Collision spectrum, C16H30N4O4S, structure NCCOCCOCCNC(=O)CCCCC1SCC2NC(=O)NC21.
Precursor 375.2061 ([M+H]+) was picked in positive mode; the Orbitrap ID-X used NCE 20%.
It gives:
Major: 375.2062
Moderate: 270.1274
Minor: 332.1639
